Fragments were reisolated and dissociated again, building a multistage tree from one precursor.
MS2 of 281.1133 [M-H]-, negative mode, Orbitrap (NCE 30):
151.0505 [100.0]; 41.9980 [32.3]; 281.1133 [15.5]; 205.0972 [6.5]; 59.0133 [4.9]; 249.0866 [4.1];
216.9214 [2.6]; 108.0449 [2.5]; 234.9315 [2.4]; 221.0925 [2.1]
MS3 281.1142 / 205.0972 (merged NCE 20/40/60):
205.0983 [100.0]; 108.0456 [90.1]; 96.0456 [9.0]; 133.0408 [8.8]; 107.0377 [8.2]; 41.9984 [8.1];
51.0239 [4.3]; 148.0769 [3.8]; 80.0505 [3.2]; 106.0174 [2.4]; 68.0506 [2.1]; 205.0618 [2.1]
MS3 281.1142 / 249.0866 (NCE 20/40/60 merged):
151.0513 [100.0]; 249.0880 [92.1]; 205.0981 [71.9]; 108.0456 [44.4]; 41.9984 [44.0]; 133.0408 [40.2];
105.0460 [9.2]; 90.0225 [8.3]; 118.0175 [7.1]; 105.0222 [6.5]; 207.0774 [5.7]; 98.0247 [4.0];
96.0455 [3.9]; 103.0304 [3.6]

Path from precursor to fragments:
C13H17N2O5-, minus C2H4O3 gives C11H13N2O2-
C13H17N2O5-, minus CH4O gives C12H13N2O4-
{"formula": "C13H18N2O5", "smiles": "n1(C)cc(C(=O)NC(C)(COC)CC(=O)O)ccc1=O"}
